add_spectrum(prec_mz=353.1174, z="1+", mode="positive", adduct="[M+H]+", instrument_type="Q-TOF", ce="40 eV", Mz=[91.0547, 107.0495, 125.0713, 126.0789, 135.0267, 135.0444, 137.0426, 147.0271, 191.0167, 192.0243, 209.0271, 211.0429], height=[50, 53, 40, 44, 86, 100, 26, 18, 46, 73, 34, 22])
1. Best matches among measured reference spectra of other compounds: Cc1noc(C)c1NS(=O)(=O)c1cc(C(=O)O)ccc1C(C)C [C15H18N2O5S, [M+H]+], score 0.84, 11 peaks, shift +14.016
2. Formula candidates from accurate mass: C16H20N2O5S (+2.4 ppm), C13H24ClF3O3S (+4.1 ppm), C12H22FN4O3PS (-9.4 ppm); 104 CHNOPSFCl formulas within 10 ppm
3. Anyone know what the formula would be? C16H20N2O5S
4. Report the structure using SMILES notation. O=S(=O)(c1cc(C(=O)O)ccc1C(C)C)N(C)c1c(C)noc1C
